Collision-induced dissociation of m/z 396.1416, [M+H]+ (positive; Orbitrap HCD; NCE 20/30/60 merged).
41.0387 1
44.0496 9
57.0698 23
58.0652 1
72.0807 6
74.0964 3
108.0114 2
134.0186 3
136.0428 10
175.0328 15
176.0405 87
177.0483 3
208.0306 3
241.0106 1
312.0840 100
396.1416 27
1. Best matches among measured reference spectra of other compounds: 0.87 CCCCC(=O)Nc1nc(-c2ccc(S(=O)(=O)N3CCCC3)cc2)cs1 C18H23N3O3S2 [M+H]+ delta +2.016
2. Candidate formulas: C11H27Cl2N5O6 (+1.2 ppm), C15H26FN3O4S2 (-1.4 ppm), C18H25N3O3S2 (+1.5 ppm); 66 CHNOPSFCl formulas within 5 ppm
3. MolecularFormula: C18H25N3O3S2
4. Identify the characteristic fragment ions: 57.0698 = butyl cation
5. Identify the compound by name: FASN-IN-1
6. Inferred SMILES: CCC(C)C(=O)Nc1nc(-c2ccc(S(=O)(=O)N(CC)CC)cc2)cs1
